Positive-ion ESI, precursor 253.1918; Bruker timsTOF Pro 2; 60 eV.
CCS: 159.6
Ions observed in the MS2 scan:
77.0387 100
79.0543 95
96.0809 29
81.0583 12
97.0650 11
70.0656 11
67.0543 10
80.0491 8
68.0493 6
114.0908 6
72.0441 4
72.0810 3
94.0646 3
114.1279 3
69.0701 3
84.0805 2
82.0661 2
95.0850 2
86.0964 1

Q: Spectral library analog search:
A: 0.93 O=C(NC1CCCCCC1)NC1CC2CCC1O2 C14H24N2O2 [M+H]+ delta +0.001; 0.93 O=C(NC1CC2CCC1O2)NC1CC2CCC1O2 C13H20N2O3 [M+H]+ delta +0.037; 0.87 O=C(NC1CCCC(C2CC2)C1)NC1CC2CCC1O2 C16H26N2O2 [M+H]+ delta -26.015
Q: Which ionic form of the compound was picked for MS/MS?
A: [M+H]+
Q: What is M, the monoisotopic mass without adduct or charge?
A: 252.1838
Q: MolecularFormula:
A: C14H24N2O2
Q: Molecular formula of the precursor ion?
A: C14H25N2O2+
Q: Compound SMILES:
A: CCCC1(CNC(=O)NC2CC3CCC2O3)CC1
Q: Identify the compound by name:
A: 1-{7-oxabicyclo[2.2.1]heptan-2-yl}-3-[(1-propylcyclopropyl)methyl]urea
